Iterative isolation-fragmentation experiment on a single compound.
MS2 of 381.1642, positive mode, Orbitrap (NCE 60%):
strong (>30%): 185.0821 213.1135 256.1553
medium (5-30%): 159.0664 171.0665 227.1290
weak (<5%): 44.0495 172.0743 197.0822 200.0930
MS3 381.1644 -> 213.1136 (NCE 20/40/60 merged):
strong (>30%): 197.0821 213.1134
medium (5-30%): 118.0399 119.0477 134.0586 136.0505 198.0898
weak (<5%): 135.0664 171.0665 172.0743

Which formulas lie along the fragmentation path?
C17H20F3N6O+ -(C5H7F3N2O)-> C12H13N4+
ADDUCT	[M+H]+
FORMULA	C17H19F3N6O
NAME	Upadacitinib
SMILES	[nH]1ccc2c1ncc1ncc(C3CN(C(=O)NCC(F)(F)F)CC3CC)n12
